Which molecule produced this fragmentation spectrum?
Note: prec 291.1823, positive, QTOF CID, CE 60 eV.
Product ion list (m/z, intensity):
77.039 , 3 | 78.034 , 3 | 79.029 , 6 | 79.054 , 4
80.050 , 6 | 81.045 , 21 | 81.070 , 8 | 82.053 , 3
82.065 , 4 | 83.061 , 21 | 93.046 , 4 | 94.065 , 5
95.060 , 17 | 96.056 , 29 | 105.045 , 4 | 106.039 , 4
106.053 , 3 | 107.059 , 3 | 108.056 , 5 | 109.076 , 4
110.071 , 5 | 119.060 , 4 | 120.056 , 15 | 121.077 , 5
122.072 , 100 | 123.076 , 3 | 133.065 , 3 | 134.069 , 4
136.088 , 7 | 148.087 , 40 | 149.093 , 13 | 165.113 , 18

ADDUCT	[M+H]+
FORMULA	C15H22N4O2
SMILES	CC1OCCCC1C(=O)N1CCN(c2cccnn2)CC1
NAME	3-[4-(2-methyloxane-3-carbonyl)piperazin-1-yl]pyridazine
